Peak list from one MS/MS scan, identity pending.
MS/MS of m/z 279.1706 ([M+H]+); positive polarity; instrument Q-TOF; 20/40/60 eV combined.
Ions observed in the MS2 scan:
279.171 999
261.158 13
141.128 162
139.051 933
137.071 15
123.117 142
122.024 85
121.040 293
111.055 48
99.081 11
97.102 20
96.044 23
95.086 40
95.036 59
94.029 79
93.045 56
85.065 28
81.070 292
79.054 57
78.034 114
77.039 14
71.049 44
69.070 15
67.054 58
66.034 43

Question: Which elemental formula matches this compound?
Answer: C15H22N2O3
Question: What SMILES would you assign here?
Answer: CC(C)CC1OCCCC1NC(=O)c1cc[nH]c(=O)c1
